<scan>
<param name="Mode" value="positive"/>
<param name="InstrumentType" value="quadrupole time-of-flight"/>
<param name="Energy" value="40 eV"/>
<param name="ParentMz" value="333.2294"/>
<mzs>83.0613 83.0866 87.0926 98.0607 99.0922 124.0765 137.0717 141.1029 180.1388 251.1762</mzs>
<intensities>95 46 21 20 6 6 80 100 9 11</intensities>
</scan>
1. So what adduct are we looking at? [M+H]+
2. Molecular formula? C18H28N4O2
3. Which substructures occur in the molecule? amide; piperazine; pyrazole
4. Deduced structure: Cc1cnn(CCC(=O)N2CCN(C(=O)C3CCCCC3)CC2)c1
